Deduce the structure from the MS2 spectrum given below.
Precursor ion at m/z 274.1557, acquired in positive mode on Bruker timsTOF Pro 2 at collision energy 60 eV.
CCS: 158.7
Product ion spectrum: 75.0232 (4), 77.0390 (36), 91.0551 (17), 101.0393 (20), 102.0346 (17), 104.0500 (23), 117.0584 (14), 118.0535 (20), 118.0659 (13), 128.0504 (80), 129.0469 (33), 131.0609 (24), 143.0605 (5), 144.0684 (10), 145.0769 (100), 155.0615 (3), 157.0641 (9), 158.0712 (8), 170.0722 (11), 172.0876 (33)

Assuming [M+H]+, what neutral mass results? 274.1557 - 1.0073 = 273.1484 Da.
Mass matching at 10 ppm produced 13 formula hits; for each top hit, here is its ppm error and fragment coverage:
C8H19N9S 0.0 ppm, 26%
C12H20FN3O3 -1.6 ppm, 18%
C15H19N3O2 +2.6 ppm, 92%
C10H20ClN7 +5.7 ppm, 18%
C8H16FN9O +8.2 ppm, 87%
Fragment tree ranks C15H19N3O2 first (+2.6 ppm, RDBE 8).
Annotated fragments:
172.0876 C10H10N3+, loss of C5H10O2
170.0722 C10H8N3+, loss of C5H12O2
158.0712 C9H8N3+, loss of C6H12O2
155.0615 C10H7N2+, loss of C5H13NO2
143.0605 C9H7N2+, loss of C6H13NO2
131.0609 C8H7N2+, loss of C7H13NO2
129.0469 C8H5N2+, loss of C7H15NO2
91.0551 C7H7+, loss of C8H13N3O2
77.0390 C6H5+, loss of C9H15N3O2; phenyl
Pretty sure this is COCCC1COCCN1c1ncnc2ccccc12 - formula checks out as C15H19N3O2.
